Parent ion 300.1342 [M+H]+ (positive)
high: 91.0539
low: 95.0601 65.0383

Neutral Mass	299.1270
Formula	C16H17N3O3
Precursor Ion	C16H18N3O3+
Groups	carboxylic acid, amide, benzene ring, pyrimidine
Smiles	Cc1cc(C(=O)N(CCC(=O)O)Cc2ccccc2)ncn1
Instrument	Orbitrap ID-X
Collision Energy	NCE 60
